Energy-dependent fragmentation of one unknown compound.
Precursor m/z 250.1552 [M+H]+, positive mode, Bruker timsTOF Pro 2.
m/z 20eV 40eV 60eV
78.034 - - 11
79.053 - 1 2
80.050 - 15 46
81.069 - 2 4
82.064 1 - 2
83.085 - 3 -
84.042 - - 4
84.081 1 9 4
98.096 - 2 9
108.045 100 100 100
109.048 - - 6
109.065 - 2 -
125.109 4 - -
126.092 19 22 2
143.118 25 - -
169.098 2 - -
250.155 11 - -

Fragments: 143.118 C7H15N2O+, 126.092 C7H12NO+, 108.045 C6H6NO+, 80.050 C5H6N+, 78.034 C5H4N+
Formula: C13H19N3O2
Smiles: c1cc(C)c(C(=O)NC2CCC(=O)NC2(C)C)[nH]1
